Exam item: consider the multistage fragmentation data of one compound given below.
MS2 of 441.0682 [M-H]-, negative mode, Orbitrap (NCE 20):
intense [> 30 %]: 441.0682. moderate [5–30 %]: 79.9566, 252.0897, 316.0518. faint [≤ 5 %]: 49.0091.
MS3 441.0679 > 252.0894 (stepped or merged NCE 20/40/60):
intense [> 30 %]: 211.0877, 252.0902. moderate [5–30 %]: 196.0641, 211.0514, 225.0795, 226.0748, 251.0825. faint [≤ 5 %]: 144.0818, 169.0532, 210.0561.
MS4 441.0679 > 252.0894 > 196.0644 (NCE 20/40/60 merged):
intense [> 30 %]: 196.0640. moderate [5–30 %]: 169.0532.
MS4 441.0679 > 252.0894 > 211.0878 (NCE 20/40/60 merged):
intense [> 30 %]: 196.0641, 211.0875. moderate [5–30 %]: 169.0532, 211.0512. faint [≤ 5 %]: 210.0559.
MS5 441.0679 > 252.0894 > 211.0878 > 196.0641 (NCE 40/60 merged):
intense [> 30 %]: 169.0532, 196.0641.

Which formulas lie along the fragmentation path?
C22H18ClN2O4S- -(C7H6ClO2S)-> C15H12N2O2- -(C3H4O)-> C12H8N2O-
C22H18ClN2O4S- -(C7H6ClO2S)-> C15H12N2O2- -(C2HO)-> C13H11N2O- -(CH3)-> C12H8N2O-
FORMULA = C22H19ClN2O4S
SMILES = Cc1ccc2c(c1)N(C)C(=O)c1cc(NS(=O)(=O)Cc3ccccc3Cl)ccc1O2
